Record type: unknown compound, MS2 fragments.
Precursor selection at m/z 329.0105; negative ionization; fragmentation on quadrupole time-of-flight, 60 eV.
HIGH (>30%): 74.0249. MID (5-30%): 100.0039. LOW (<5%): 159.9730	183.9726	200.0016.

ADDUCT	[M-H]-
NEUTRAL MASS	330.0174
PRECURSOR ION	C13H11Cl2N2O4-
FRAGMENTS	183.9726 C8H4Cl2N-, 159.9730 C6H4Cl2N-, 100.0039 C3H2NO3-, 74.0249 C2H4NO2-
DIAGNOSTIC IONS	74.0249 = glycinate
FORMULA	C13H12Cl2N2O4
RDBE	8
GROUPS	carboxylic acid; amide; lactam; benzene ring; aryl chloride
SMILES	O=C(O)CNC(=O)C1CCN(c2ccc(Cl)c(Cl)c2)C1=O
